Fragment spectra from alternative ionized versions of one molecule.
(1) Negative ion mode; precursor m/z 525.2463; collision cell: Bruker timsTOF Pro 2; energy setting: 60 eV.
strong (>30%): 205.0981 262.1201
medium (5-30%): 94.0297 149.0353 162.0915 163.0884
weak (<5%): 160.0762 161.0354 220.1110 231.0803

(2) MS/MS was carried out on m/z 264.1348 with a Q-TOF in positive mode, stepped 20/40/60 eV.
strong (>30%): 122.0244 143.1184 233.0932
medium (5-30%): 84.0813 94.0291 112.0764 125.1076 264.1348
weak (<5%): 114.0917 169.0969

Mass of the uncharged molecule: 263.1268 from 525.2463 as [2M-H]-; 263.1275 from 264.1348 as [M+H]+.
{"formula": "C13H17N3O3", "fragments": "from the [2M-H]- precursor, 262.1201 C13H16N3O3-, 205.0981 C11H13N2O2-, 163.0884 C9H11N2O-, 149.0353 C7H5N2O2-, 94.0297 C5H4NO-", "smiles": "CNC(=O)C1CCCN(C(=O)c2ccc(O)nc2)C1"}
